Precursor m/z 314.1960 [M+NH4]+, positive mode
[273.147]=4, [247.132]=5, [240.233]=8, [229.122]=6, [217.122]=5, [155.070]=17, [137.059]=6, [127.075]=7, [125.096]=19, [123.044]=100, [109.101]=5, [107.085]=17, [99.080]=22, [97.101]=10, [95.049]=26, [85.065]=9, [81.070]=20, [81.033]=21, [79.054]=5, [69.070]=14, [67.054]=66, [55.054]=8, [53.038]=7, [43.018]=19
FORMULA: C16H24O5
DIAGNOSTIC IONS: 69.070 = prenyl cation
SMILES: COC1C(=O)CCC2(CO2)C1(O)C1(C)OC1CC=C(C)C
NAME: Ovalicin
REPORTED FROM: Pseudallescheria boydii
INSTRUMENT: Orbitrap ID-X
COLLISION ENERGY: NCE 30%
